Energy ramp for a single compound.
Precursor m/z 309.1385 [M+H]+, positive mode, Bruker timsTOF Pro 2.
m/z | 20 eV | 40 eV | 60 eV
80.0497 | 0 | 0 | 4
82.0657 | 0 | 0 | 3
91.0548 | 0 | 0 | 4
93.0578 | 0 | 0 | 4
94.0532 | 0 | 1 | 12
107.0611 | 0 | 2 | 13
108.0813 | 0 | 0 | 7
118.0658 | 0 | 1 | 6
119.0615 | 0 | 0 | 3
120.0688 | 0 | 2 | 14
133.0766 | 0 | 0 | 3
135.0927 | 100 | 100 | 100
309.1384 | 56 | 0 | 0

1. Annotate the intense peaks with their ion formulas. 135.0927 C8H11N2+; 120.0688 C7H8N2+; 107.0611 C6H7N2+; 94.0532 C5H6N2+
2. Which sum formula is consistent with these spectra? C14H20N4O2S
3. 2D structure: CN(Cc1cn2c(n1)CCCC2)S(=O)(=O)CC1(C#N)CC1
